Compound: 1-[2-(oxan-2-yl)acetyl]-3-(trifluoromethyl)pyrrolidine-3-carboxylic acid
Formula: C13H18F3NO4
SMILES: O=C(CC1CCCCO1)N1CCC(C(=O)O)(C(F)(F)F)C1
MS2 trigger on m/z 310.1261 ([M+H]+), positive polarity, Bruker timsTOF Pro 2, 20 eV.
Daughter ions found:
(85.0656;18)(C5H9O+) (127.0757;8)(C7H11O2+) (184.0587;72)(C6H9F3NO2+) (310.1265;100)(C13H19F3NO4+)
CCS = 227.6
